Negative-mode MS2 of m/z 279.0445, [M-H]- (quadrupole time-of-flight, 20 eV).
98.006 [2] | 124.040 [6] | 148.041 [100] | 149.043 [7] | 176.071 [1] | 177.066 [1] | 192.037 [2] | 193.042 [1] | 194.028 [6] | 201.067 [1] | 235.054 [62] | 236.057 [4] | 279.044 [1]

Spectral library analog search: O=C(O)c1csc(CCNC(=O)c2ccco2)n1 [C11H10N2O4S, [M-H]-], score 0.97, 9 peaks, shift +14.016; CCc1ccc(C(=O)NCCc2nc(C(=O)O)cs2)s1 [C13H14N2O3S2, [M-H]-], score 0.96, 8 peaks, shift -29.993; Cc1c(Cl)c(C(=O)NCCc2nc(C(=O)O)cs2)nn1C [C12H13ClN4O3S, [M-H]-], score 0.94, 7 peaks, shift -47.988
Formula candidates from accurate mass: C12H12N2O4S (0.0 ppm), C8H16F3O3PS (+2.8 ppm), C9H14Cl2N4O2 (+8.6 ppm); 52 CHNOPSFCl formulas within 10 ppm
What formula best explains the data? C12H12N2O4S
Annotate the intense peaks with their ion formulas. 235.054 C11H11N2O2S-; 124.040 C6H6NO2-
Identify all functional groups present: carboxylic acid, amide, furan, thiazole
Inferred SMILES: Cc1ccc(C(=O)NCCc2nc(C(=O)O)cs2)o1
What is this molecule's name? 2-{2-[(5-methylfuran-2-yl)formamido]ethyl}-1,3-thiazole-4-carboxylic acid
